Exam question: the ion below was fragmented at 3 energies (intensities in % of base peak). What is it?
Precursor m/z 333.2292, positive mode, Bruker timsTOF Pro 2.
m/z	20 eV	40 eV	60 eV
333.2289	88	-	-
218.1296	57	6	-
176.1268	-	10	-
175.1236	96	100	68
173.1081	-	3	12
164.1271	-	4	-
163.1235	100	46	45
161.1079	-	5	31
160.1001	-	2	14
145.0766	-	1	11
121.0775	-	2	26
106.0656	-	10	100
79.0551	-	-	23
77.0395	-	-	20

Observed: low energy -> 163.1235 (C10H15N2+) base peak; high energy -> 106.0656 (C7H8N+) base peak.
Adduct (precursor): [M+H]+. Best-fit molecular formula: C18H28N4O2. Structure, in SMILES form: Cc1ccc(CNC(=O)NCC2CCC(O)C2)c(N2CCCC2)n1.
